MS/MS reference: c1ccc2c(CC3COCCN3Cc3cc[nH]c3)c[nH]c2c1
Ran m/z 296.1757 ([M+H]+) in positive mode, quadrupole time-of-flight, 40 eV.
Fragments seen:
80.050;76 C5H6N+
86.061;100 C4H8NO+
117.059;2 C8H7N+
118.065;3 C8H8N+
130.066;11 C9H8N+
132.081;23 C9H10N+
144.082;3 C10H10N+
CCS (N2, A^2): 166.5
